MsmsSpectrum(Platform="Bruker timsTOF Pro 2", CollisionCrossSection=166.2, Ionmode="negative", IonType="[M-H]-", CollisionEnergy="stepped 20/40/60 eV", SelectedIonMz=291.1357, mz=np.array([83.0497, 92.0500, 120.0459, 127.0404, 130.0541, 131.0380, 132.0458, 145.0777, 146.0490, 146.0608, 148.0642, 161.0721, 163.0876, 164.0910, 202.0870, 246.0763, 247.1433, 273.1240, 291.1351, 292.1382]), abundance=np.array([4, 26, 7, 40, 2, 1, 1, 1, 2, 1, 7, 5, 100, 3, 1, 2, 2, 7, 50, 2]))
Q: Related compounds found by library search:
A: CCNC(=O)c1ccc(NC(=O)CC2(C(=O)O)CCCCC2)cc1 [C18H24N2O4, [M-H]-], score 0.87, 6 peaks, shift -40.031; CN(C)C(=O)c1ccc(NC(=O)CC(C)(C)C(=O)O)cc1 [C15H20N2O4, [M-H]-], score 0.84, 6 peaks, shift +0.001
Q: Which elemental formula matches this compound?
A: C15H20N2O4
Q: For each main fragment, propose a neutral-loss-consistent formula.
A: 163.0876 C9H11N2O-; 148.0642 C8H8N2O-; 127.0404 C6H7O3-; 120.0459 C7H6NO-; 92.0500 C6H6N-
Q: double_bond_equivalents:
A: 7
Q: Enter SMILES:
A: CN(C)C(=O)c1ccccc1NC(=O)CC(C)(C)C(=O)O
